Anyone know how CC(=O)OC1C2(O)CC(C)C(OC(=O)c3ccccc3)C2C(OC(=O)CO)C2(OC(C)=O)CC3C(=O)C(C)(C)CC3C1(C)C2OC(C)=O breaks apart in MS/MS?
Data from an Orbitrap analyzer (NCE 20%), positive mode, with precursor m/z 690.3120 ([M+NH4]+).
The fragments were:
105.0336=0.14,
151.0756=0.11,
187.1120=0.06,
249.1639=0.07,
267.1745=0.28,
277.1591=0.26,
285.1855=0.07,
295.1697=1.00,
313.1802=0.45,
327.1959=0.04,
337.1799=0.11,
353.1749=0.06,
355.1905=0.43,
373.2008=0.08,
415.2099=0.04,
613.2625=0.17
